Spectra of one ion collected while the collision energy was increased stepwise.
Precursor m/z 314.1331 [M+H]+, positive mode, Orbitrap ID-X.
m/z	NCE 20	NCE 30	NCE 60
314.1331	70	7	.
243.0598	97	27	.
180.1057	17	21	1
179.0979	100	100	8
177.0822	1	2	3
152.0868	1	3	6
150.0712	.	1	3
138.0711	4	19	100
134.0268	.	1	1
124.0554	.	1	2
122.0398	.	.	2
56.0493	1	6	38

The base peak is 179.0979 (C10H12FN2+) when the collision energy is low and 138.0711 (C8H9FN+) when it is high.
Annotate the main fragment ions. 243.0598 C10H12FN2O2S+, 179.0979 C10H12FN2+, 138.0711 C8H9FN+, 56.0493 C3H6N+
Neutral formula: C14H20FN3O2S
Give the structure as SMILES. O=S(=O)(N1CCCC1)N1CCN(c2ccccc2F)CC1
